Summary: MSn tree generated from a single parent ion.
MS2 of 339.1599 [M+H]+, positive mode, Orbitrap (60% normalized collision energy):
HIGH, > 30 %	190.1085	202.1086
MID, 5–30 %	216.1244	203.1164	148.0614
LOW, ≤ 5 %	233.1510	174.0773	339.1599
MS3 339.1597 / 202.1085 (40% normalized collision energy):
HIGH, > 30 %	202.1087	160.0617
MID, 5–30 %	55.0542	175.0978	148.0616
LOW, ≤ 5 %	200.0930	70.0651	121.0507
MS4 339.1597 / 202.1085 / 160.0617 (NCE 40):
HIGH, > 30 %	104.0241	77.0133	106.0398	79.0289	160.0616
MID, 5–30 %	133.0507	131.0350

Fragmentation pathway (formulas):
C14H23N6O2S+, minus C4H11NO2S gives C10H12N5+, minus C3H6 gives C7H6N5+
1. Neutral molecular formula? C14H22N6O2S
2. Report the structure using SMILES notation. CCCS(=O)(=O)NCCn1ncc2c(N3CCCC3)ncnc21
